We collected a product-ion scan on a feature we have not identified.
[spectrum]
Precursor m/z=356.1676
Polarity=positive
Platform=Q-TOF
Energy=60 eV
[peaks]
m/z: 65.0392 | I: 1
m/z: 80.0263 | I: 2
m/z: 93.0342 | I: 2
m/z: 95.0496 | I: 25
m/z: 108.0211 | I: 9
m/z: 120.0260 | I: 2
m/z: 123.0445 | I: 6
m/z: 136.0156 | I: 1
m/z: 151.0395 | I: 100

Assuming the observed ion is [M+H]+, M is 356.1676 - 1.0073 = 355.1603 Da.
54 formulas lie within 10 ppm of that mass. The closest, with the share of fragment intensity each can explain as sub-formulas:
C13H21N7O5 -0.3 ppm, 100%
C18H23F2NO4 +2.3 ppm, 100%
C14H22FN7OS +3.6 ppm, 100%
C18H26FNO3S -4.0 ppm, 100%
C21H22FNO3 +5.5 ppm, 100%
Peak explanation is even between C18H23F2NO4 and C13H21N7O5. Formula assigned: C18H23F2NO4 (+2.3 ppm, RDBE 7).
Reading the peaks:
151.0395 C8H7O3+, loss of C10H17F2NO
123.0445 C7H7O2+, loss of C11H17F2NO2
95.0496 C6H7O+, loss of C12H17F2NO3
Suggested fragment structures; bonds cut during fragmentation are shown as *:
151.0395 *Oc1cc(OC)ccc1C(*)=O
123.0445 *Oc1cc(OC)ccc1*
The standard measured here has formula C18H23F2NO4 and structure COc1ccc(C(=O)N2CCOCC(F)(F)C2)c(OC2CCCC2)c1.
